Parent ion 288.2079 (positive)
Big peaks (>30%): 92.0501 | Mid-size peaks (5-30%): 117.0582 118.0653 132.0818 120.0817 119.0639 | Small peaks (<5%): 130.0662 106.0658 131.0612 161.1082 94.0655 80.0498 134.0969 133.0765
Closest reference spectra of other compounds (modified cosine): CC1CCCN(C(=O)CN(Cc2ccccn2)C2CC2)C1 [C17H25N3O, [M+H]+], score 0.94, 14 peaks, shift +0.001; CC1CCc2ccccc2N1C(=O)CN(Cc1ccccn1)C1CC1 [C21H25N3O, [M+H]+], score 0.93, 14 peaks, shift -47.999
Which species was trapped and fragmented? [M+H]+
Which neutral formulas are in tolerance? C15H30NO2P (-2.8 ppm), C17H25N3O (+3.0 ppm), C12H25F4N3 (+7.5 ppm), C10H22FN9 (+8.4 ppm), C14H29N3OS (-8.7 ppm); 8 CHNOPSFCl formulas within 10 ppm
Which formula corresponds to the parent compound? C17H25N3O
Structural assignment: O=C(CN(Cc1ccccn1)C1CC1)N1CCCCCC1
Name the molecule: 1-(azepan-1-yl)-2-{cyclopropyl[(pyridin-2-yl)methyl]amino}ethan-1-one
Instrument: Bruker timsTOF Pro 2
Collision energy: 60 eV
